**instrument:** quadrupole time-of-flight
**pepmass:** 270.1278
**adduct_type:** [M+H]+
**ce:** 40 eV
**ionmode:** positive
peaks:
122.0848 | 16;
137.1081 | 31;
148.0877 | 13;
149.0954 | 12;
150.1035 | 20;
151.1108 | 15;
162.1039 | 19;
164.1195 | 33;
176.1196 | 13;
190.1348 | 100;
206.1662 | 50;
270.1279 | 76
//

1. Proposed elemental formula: C12H19N3O2S
2. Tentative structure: C1CS(=O)(=O)CCCN1c1cc(C(C)C)ncn1
